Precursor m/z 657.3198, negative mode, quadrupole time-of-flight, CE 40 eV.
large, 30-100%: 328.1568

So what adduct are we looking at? [2M-H]-. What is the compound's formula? C16H24FNO5. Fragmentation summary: 328.1568 C16H23FNO5-.
